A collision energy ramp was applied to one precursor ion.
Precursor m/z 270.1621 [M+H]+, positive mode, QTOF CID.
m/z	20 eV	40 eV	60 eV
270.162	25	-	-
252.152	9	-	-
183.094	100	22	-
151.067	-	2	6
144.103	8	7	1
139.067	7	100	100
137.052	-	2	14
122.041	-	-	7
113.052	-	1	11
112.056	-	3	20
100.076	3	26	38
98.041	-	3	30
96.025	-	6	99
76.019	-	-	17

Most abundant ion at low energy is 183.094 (C9H12FN2O+); at high energy it is 139.067 (C7H8FN2+).
{"fragments": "183.094 C9H12FN2O+; 139.067 C7H8FN2+; 137.052 C7H6FN2+; 113.052 C5H6FN2+; 100.076 C5H10NO+; 98.041 C5H5FN+; 96.025 C5H3FN+", "formula": "C13H20FN3O2", "smiles": "Fc1ccc(N(C)CC(O)CN2CCOCC2)nc1"}
